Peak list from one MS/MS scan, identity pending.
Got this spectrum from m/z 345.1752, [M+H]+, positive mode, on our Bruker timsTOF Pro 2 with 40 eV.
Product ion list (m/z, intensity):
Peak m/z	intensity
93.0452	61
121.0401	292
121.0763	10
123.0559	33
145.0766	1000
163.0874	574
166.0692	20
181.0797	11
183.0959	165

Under [M+H]+, neutral M equals 345.1752 - 1.0073 = 344.1679 Da.
Accurate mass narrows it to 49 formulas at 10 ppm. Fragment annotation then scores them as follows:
C18H24N4OS +2.4 ppm, 100%
C10H20N10O4 +3.0 ppm, 100%
C15H22F2N4O3 +5.6 ppm, 100%
C11H21FN10S +6.9 ppm, 100%
The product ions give C18H24N4OS and C10H20N10O4 the same support; formula: C18H24N4OS (+2.4 ppm, RDBE 9).
Proposed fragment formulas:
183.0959 C9H15N2S+, loss of C9H10N2O
163.0874 C9H11N2O+, loss of C9H14N2S
145.0766 C9H9N2+, loss of C9H16N2OS
123.0559 C6H7N2O+, loss of C12H18N2S
121.0401 C6H5N2O+, loss of C12H20N2S
93.0452 C5H5N2+, loss of C13H20N2OS
Possible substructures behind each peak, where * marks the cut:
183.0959 *N1CCC(c2nc(C)cs2)CC1
163.0874 *C(=O)c1cccnc1NC(C)C
123.0559 *Nc1ncccc1C(*)=O
121.0401 *Nc1ncccc1C(*)=O
Taken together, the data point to Cc1csc(C2CCN(C(=O)c3cccnc3NC(C)C)CC2)n1 (C18H24N4OS).
